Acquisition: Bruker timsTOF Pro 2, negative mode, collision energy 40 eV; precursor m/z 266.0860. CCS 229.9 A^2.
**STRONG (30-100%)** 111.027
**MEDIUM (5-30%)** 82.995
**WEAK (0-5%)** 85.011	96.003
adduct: [M-H]-
candidate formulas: C13H17NO3S (+1.4 ppm), C11H19F2NS2 (+2.2 ppm), C9H16F2N3O2P (-5.8 ppm), C12H20Cl2FN (-9.0 ppm); 17 CHNOPSFCl formulas within 10 ppm
formula: C13H17NO3S
rdbe: 6
groups: carboxylic acid, amide, pyrrolidine, thiophene
smiles: CCc1ccsc1C(=O)N1CCC(C)(C(=O)O)C1
